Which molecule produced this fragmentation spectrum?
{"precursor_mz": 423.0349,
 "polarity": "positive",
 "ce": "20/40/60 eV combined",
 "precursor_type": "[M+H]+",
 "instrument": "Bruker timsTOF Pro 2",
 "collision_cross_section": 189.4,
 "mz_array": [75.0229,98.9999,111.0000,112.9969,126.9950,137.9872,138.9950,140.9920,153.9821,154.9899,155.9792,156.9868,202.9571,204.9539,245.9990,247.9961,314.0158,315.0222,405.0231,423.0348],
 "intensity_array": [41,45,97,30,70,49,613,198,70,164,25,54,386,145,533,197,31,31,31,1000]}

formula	C17H15ClN4O3S2
smiles	CN(C)S(=O)(=O)c1ccc(Cl)c(C(=O)Nc2nc(-c3ccccn3)cs2)c1
